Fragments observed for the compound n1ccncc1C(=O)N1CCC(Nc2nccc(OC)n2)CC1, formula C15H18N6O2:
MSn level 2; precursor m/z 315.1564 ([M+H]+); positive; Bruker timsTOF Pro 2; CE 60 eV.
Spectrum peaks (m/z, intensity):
m/z 79.030: 100
m/z 81.046: 2
m/z 82.066: 3
m/z 94.041: 3
m/z 107.025: 12
m/z 109.041: 8
m/z 110.061: 4
m/z 126.067: 4
